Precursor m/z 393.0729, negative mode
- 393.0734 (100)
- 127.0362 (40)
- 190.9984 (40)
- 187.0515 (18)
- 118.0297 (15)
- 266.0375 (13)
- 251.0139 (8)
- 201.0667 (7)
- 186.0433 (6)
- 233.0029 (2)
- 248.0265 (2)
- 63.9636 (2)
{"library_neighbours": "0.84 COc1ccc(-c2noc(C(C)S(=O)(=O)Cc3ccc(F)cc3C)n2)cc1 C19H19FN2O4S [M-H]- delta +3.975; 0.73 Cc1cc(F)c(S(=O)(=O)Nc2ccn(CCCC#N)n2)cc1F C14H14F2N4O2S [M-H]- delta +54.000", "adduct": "[M-H]-", "formula": "C18H16F2N2O4S", "fragments": "190.9984 C7H5F2O2S-; 187.0515 C10H7N2O2-; 127.0362 C7H5F2-", "groups": "sulfone, methoxy, benzene ring, aryl fluoride", "smiles": "COc1ccc(-c2noc(C(C)S(=O)(=O)Cc3ccc(F)c(F)c3)n2)cc1", "instrument": "Bruker timsTOF Pro 2", "collision_energy": "20/40/60 eV combined", "ccs": "190.4"}
